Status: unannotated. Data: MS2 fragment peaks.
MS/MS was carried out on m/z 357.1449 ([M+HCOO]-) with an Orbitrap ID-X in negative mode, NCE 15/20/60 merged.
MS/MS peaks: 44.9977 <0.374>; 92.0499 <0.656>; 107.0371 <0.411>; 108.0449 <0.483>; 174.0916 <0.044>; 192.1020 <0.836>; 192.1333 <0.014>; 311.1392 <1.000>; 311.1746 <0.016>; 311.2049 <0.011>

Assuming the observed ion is [M+HCOO]-, M is 357.1449 - 44.9982 = 312.1467 Da.
Mass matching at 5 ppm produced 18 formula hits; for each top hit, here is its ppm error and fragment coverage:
C13H21ClN6O +0.5 ppm, 99%
C8H18F2N8O3 -0.9 ppm, 99%
C18H20N2O3 -2.2 ppm, 99%
Tie-break: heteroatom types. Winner C18H20N2O3 (-2.2 ppm, RDBE 10); runner-up C13H21ClN6O needs more element kinds.
Explaining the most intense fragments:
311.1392 C18H19N2O3-, loss of formic acid from the adduct (CH2O2)
192.1020 C11H14NO2-, loss of C8H7NO3
174.0916 C11H12NO-, loss of C8H9NO4
108.0449 C6H6NO-, loss of C13H15NO4
107.0371 C6H5NO-, loss of C13H16NO4
92.0499 C6H6N-, loss of C13H15NO5
Identified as O=C(Nc1ccccc1)Nc1ccccc1OCC1CCCO1 (molecular formula C18H20N2O3).
Stereoisomers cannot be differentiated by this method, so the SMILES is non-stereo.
